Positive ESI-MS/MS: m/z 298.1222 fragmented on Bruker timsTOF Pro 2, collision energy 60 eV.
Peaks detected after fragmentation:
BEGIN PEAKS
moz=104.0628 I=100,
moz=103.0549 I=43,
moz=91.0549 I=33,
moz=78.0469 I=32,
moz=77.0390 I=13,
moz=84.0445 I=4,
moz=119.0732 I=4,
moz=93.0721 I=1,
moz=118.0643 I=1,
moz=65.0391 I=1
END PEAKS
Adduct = [M+H]+
Candidate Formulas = C13H19N3O3S (+0.7 ppm), C13H16F5NO (-0.9 ppm), C14H20NO4P (+6.5 ppm), C10H21Cl2N5O (+8.8 ppm), C9H15N9OS (+9.7 ppm); 33 CHNOPSFCl formulas within 10 ppm
Formula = C13H19N3O3S
Fragments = 104.0628 C8H8+; 103.0549 C8H7+; 91.0549 C7H7+; 78.0469 C6H6+; 77.0390 C6H5+
Smiles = CNS(=O)(=O)Cc1ccc(CNC(=O)N2CCC2)cc1
Name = N-({4-[(methylsulfamoyl)methyl]phenyl}methyl)azetidine-1-carboxamide
